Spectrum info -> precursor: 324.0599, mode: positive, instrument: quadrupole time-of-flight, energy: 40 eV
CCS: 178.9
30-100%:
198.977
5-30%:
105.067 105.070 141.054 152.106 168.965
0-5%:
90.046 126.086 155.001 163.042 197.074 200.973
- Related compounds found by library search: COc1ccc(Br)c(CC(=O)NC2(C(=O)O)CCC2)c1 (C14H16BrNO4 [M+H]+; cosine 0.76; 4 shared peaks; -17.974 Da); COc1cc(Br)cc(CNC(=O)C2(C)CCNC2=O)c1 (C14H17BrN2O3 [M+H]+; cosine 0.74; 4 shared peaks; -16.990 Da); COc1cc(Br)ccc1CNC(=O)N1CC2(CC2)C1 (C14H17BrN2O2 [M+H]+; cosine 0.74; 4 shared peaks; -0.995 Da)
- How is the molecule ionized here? [M+H-H2O]+
- Monoisotopic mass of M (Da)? 341.0627
- What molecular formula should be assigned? C15H20BrNO3
- Ion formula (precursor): C15H19BrNO2+
- Major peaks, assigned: 198.977 C8H8BrO+, 168.965 C7H6Br+, 105.070 C8H9+
- Equivalents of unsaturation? 6
- Anyone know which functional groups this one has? amide, alcohol, methoxy, benzene ring, aryl bromide
- Translate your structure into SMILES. COc1cc(Br)cc(CNC(=O)CC2(O)CCCC2)c1
